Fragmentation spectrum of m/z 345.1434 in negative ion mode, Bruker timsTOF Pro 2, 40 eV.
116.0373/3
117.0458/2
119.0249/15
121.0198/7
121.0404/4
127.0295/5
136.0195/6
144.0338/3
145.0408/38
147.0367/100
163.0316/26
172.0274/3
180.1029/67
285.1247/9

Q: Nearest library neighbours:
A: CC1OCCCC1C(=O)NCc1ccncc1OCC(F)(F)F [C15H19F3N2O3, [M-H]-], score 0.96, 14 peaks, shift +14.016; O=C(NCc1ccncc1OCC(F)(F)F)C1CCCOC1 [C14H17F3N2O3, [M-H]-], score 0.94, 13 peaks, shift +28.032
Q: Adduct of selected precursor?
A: [M-H]-
Q: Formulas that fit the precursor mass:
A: C16H21F3N2O3 (+0.7 ppm), C21H24ClFO (+2.0 ppm), C14H29ClFO4P (+8.9 ppm); 66 CHNOPSFCl formulas within 10 ppm
Q: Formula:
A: C16H21F3N2O3
Q: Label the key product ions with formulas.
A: 285.1247 C16H17N2O3-; 163.0316 C8H4FN2O-; 145.0408 C8H5N2O-; 127.0295 C8H3N2-; 119.0249 C6H3N2O-
Q: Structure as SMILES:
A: c1nccc(CNC(=O)C2CCCOC2CC)c1OCC(F)(F)F
